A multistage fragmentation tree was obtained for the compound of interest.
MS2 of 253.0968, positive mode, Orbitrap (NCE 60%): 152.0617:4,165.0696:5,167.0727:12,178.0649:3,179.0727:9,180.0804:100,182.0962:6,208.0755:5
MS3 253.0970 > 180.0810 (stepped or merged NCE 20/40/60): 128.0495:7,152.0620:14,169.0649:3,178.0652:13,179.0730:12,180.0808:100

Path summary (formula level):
C15H13N2O2+ -(C2H3NO2)-> C13H10N+
Which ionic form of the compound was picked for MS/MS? [M+H]+
From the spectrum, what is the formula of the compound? C15H12N2O2
Output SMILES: NC(=O)N1c2ccccc2CC(=O)c2ccccc21
Identify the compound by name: Oxcarbazepine
